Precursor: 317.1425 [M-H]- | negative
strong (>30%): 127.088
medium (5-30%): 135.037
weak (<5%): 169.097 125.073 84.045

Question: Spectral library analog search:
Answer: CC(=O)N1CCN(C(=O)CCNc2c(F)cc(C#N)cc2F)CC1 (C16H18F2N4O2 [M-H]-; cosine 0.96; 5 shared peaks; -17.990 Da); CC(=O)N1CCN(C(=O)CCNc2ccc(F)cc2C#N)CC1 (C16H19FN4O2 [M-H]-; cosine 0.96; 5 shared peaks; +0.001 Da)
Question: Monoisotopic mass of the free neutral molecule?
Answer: 318.1492
Question: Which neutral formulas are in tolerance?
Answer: C11H22F4N4S (-1.1 ppm), C16H19FN4O2 (+1.8 ppm), C14H24FN2O3P (-3.4 ppm), C11H17F3N8 (-9.6 ppm); 37 CHNOPSFCl formulas within 10 ppm
Question: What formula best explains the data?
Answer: C16H19FN4O2
Question: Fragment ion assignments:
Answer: 135.037 C7H4FN2-; 127.088 C6H11N2O-
Question: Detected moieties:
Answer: amide, aniline nitrogen, nitrile, benzene ring, piperazine, aryl fluoride
Question: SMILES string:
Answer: CC(=O)N1CCN(C(=O)CCNc2ccc(C#N)cc2F)CC1
Question: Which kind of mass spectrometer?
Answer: Bruker timsTOF Pro 2
Question: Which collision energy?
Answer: 40 eV
Question: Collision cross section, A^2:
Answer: 174.8
